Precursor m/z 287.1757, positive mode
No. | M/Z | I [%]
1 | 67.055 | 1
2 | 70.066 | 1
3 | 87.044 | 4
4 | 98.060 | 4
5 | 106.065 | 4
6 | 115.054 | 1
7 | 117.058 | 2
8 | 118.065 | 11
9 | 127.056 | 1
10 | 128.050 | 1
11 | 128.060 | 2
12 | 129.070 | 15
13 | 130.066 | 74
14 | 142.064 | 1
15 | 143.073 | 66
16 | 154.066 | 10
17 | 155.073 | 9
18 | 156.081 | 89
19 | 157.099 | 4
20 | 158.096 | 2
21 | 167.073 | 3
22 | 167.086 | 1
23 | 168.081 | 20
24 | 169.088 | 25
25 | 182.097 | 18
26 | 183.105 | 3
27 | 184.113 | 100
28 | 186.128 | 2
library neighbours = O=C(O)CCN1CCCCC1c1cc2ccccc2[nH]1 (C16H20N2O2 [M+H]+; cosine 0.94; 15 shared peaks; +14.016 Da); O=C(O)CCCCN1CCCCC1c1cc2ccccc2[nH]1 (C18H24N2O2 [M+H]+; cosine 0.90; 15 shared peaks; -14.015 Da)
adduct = [M+H]+
neutral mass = 286.1681
formula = C17H22N2O2
fragments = 184.113 C13H14N+; 156.081 C11H10N+; 130.066 C9H8N+
groups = carboxylic acid; tertiary amine; benzene ring; indole; piperidine
smiles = O=C(O)CCCN1CCCCC1c1cc2ccccc2[nH]1
instrument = Bruker timsTOF Pro 2
collision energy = 40 eV
ccs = 164.5
